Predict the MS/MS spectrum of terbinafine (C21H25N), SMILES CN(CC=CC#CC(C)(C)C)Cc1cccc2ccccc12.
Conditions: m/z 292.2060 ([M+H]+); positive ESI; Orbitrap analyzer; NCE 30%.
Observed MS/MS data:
| m/z | rel. int. | ion |
|---|---|---|
| 93.0696 | 12 | C7H9+ |
| 105.0697 | 2 | C8H9+ |
| 141.0697 | 100 | C11H9+ |
| 170.0965 | 2 | C12H12N+ |
